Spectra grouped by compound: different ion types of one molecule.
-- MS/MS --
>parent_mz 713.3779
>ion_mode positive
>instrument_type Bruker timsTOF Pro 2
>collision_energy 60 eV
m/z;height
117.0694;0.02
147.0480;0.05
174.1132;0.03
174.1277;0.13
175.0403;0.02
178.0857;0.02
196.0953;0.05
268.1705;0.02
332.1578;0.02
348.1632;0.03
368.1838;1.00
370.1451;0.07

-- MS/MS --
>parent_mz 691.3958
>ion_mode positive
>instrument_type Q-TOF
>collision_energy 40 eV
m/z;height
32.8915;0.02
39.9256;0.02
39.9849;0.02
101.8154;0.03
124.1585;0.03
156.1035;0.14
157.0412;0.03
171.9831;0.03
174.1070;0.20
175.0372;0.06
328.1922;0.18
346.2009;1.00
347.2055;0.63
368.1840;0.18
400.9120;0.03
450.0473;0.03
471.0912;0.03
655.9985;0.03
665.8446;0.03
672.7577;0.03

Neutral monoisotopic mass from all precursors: 345.1943 from 713.3779 as [2M+Na]+, 345.1943 from 691.3958 as [2M+H]+.
formula: C20H27NO4
fragments: from the [2M+H]+ precursor, 328.1922 C20H26NO3+, 174.1070 C12H14O+, 156.1035 C8H14NO2+
smiles: COCC1(C(=O)O)CCCN(C(=O)CC2CC(c3ccccc3)C2)C1
